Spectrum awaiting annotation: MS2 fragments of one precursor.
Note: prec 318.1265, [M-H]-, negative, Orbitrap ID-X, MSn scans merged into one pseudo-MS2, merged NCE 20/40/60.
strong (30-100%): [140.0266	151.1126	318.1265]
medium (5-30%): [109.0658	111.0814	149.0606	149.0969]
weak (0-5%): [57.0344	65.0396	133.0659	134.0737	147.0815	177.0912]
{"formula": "C18H22ClNO2", "smiles": "Cc1ccc(NC(=O)C23CCC(C)(C(=O)C2)C3(C)C)cc1Cl"}
